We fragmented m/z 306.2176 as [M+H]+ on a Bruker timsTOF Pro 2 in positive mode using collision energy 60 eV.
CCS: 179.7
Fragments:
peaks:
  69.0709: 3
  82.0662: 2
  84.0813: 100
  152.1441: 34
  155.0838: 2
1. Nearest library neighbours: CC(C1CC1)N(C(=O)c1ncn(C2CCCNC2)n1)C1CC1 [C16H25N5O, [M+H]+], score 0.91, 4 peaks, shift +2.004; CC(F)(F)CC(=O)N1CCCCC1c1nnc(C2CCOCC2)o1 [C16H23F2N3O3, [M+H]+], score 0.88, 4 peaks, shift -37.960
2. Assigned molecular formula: C17H27N3O2
3. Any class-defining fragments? 84.0813 = tetrahydropyridinium (piperidine type)
4. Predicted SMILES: C1CCC(N2CCCCC2c2nnc(C3CCOCC3)o2)C1
5. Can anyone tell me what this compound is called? 1-cyclopentyl-2-[5-(oxan-4-yl)-1,3,4-oxadiazol-2-yl]piperidine
